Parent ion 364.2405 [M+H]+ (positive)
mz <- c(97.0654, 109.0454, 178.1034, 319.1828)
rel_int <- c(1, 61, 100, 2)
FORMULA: C20H30FN3O2
PRECURSOR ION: C20H31FN3O2+
FRAGMENTS: 178.1034 C11H13FN+, 109.0454 C7H6F+
SMILES: CN(C)C1(CNC(=O)C2CCCN2Cc2ccc(F)cc2)CCOCC1
NAME: N-{[4-(dimethylamino)oxan-4-yl]methyl}-1-[(4-fluorophenyl)methyl]pyrrolidine-2-carboxamide
INSTRUMENT: Bruker timsTOF Pro 2
COLLISION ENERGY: 40 eV
CCS: 182.2
